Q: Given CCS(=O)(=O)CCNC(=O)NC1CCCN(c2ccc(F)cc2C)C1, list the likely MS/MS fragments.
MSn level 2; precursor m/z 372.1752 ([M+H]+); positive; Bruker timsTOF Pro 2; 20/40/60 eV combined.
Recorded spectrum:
192.119 999 C12H15FN+
372.176 605 C17H27FN3O3S+
235.125 482 C13H16FN2O+
136.056 219 C8H7FN+
164.087 157 C10H11FN+
138.063 139
177.095 75
109.045 68 C7H6F+
209.145 67 C12H18FN2+
149.064 64
190.103 47 C12H13FN+
148.056 42 C9H7FN+
